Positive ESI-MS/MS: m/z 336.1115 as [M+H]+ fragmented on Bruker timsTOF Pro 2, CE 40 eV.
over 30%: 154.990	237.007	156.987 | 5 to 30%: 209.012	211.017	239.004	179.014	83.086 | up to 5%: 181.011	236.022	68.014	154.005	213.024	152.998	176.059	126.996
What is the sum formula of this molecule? C16H18ClN3O3
Suggested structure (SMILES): O=C(Cc1noc(-c2ccc(O)c(Cl)c2)n1)NC1CCCCC1
Putative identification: 2-[5-(3-chloro-4-hydroxyphenyl)-1,2,4-oxadiazol-3-yl]-N-cyclohexylacetamide
